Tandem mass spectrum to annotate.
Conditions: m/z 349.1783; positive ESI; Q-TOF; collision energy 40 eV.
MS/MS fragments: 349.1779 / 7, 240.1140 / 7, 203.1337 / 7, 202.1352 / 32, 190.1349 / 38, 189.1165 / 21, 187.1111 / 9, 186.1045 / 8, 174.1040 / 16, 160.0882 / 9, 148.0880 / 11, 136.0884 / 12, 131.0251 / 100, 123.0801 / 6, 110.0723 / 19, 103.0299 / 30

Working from [M+H]+: M = 349.1783 - 1.0073 = 348.1710 Da.
At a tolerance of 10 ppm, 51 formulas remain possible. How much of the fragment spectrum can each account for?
C16H21FN6O2 +0.1 ppm, 100%
C17H25N4O2P -1.4 ppm, 100%
C19H20N6O +3.3 ppm, 100%
Candidate C19H20N6O preferred (+3.3 ppm, RDBE 13); candidates such as C16H21FN6O2 achieve the same coverage only with more heteroatom kinds.
Annotated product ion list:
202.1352 C12H16N3+, loss of C7H5N3O
190.1349 C11H16N3+, loss of C8H5N3O
189.1165 C10H13N4+, loss of C9H8N2O
131.0251 C7H3N2O+, loss of C12H18N4
103.0299 C6H3N2+, loss of C13H18N4O
The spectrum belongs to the C19H20N6O compound C1CC1C1CN(C(=O)c2cnccc2C#N)CC1c1nc(C2CC2)n[nH]1.
